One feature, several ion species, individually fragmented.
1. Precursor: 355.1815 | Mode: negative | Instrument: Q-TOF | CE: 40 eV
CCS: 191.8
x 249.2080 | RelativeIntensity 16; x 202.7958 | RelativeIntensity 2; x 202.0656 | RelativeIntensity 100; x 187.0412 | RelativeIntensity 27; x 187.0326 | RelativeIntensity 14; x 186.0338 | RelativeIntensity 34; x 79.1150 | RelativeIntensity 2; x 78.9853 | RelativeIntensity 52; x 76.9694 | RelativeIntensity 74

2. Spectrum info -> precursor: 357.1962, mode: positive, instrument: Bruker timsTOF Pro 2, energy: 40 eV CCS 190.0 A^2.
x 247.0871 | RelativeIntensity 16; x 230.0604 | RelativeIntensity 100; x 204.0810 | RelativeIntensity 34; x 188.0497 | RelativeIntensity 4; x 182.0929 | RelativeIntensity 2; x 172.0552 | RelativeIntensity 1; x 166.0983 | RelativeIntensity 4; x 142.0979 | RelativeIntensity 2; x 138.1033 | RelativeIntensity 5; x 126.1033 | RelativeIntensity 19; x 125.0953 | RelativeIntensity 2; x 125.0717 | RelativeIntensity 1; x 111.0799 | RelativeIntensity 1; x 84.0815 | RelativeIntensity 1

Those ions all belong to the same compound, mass 356.1888 from 355.1815 as [M-H]-; 356.1889 from 357.1962 as [M+H]+.
- Predicted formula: C16H28N4O3S
- Assigned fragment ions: from the [M-H]- precursor, 202.0656 C7H12N3O2S-; 186.0338 C6H8N3O2S-; 78.9853 CH3O2S-; 76.9694 CHO2S-
- Structure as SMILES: CC(C)c1nnc(S(=O)(=O)CC(=O)NC2CCCCCCC2)n1C
